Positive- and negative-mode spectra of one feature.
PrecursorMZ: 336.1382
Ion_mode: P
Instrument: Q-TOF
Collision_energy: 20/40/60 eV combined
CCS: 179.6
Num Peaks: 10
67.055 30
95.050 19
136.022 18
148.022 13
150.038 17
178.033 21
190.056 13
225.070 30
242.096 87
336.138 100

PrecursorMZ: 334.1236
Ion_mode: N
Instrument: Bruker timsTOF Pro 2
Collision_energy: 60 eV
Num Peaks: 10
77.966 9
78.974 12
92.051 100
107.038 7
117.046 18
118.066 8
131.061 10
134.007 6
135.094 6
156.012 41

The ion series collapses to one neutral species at 335.1309 from 336.1382 as [M+H]+, 335.1309 from 334.1236 as [M-H]-.
{"formula": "C16H21N3O3S", "fragments": "from the [M+H]+ precursor, 242.096 C10H16N3O2S+; 225.070 C10H13N2O2S+; 178.033 C9H8NOS+; 95.050 C6H7O+; 67.055 C5H7+", "smiles": "NS(=O)(=O)c1ccccc1N1CCN(C(=O)C2CC=CC2)CC1"}
